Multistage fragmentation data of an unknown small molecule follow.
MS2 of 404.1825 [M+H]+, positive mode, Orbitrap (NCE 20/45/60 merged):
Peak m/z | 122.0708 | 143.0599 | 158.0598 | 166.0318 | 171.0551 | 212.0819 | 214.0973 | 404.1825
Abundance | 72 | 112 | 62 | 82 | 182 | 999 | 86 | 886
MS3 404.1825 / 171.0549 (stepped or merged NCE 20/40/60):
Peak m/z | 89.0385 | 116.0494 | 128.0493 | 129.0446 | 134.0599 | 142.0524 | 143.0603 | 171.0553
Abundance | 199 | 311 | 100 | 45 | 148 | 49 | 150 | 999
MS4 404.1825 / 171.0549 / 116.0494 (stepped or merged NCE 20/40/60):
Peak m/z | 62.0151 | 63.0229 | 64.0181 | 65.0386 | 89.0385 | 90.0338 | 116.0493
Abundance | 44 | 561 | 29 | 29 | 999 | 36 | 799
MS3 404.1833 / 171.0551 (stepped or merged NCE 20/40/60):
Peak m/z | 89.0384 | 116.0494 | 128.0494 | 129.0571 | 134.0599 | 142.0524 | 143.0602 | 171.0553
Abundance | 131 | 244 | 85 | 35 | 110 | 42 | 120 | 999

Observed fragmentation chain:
C21H22N7O2+, minus C11H15N5O gives C10H7N2O+, minus C2HNO gives C8H6N+
Formula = C21H21N7O2
Smiles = Cc1nnc(-c2ccc3ccn(CC(=O)N4CCN(c5ncccn5)CC4)c3c2)o1
Name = 2-[6-(5-METHYL-1,3,4-OXADIAZOL-2-YL)-1H-INDOL-1-YL]-1-[4-(PYRIMIDIN-2-YL)PIPERAZIN-1-YL]ETHAN-1-ONE
